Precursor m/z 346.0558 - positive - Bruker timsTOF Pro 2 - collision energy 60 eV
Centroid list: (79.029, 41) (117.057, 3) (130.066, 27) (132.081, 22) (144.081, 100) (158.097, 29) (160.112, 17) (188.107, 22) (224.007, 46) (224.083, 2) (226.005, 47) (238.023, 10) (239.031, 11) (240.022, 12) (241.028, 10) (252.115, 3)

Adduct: [M+H]+
Formula: C16H16BrN3O
Smiles: CCc1cc(Br)cc2c1N(C(=O)c1cnccn1)CCC2
